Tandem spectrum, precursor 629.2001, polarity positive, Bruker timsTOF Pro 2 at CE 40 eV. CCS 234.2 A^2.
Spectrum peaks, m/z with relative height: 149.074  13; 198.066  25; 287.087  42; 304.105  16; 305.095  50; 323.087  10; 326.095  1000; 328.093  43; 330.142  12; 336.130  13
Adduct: [2M+Na]+
Formula: C15H17N3O2S
Name: 3-({[1-(3-cyclopropyl-1,2,4-oxadiazol-5-yl)ethyl]sulfanyl}methyl)benzamide
Smiles: CC(SCc1cccc(C(N)=O)c1)c1nc(C2CC2)no1
